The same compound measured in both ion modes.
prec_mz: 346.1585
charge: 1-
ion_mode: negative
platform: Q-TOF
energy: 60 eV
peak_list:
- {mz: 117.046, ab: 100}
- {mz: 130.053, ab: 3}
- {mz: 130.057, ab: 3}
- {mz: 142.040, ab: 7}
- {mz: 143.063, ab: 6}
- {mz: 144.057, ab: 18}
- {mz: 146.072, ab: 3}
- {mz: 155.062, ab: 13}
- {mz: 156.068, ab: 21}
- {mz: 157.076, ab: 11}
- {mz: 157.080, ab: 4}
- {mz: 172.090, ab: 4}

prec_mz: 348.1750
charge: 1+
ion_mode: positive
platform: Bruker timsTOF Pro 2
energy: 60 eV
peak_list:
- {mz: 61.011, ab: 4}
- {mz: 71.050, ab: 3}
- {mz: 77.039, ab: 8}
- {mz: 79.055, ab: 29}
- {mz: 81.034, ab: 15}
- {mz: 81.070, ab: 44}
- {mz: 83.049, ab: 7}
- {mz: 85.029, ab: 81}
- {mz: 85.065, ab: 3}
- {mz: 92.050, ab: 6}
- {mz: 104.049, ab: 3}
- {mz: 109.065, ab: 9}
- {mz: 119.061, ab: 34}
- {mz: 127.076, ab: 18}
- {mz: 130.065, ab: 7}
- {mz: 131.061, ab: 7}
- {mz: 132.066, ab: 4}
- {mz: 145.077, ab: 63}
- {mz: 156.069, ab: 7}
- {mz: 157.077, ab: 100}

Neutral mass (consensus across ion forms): 347.1658 from 346.1585 as [M-H]-; 347.1677 from 348.1750 as [M+H]+
{"formula": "C18H25N3O2S", "fragments": "from the [M+H]+ precursor, 157.077 C10H9N2+; 145.077 C9H9N2+; 119.061 C7H7N2+; 85.029 C4H5O2+; 81.070 C6H9+", "smiles": "CSCCC(NC(=O)CCC1CCCO1)c1nc2ccccc2[nH]1"}
